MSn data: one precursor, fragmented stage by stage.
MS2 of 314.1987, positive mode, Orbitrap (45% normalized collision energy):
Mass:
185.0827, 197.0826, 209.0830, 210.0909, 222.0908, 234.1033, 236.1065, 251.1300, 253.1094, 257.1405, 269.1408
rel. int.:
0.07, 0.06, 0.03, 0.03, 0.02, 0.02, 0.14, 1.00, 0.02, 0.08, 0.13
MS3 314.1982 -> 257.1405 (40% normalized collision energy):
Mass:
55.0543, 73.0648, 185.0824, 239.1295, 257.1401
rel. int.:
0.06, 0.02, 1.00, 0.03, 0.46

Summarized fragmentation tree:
C17H24N5O+ -(C3H7N)-> C14H17N4O+
Question: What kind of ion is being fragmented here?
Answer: [M+H]+
Question: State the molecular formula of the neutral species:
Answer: C17H23N5O
Question: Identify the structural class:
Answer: Quinolines and derivatives / Imidazoquinolines
Question: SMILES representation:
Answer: CCNCc1nc2c(N)nc3ccccc3c2n1CC(C)(C)O
Question: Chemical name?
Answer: Gardiquimod
